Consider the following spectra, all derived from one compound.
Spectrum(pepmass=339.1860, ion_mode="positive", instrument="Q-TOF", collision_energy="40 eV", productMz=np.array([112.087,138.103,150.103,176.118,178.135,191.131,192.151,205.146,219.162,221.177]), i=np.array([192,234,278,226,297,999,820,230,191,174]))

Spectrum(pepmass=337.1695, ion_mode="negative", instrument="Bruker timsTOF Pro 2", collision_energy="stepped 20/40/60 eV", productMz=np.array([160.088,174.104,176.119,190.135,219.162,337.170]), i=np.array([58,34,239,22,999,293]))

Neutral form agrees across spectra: 338.1787 from 339.1860 as [M+H]+; 338.1768 from 337.1695 as [M-H]-.
1. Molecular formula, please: C16H26N4O2S
2. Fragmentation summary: from the [M-H]- precursor, 219.162 C12H19N4-, 176.119 C10H14N3-, 174.104 C10H12N3-, 160.088 C9H10N3-
3. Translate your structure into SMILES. C(=C)CCS(=O)(=O)N1CC(c2nc(C(C)C)n[nH]2)C(C2CC2)C1
